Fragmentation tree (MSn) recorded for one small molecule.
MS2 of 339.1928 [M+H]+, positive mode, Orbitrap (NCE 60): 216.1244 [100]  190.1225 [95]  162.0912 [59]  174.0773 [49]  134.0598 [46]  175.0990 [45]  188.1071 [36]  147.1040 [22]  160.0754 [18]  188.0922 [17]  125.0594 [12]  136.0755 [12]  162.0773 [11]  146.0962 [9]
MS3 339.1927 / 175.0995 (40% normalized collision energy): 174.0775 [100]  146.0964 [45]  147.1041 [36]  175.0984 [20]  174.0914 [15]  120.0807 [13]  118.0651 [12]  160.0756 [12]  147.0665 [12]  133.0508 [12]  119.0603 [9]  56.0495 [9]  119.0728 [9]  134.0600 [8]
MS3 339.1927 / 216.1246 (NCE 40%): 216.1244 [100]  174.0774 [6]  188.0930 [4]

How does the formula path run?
C18H23N6O+, minus C7H10N5 gives C11H13NO+
C18H23N6O+, minus C7H9NO gives C11H14N5+
Give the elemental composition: C18H22N6O
Predicted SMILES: COc1cccc(N2CCCC(Nc3ncnc4c3cnn4C)C2)c1
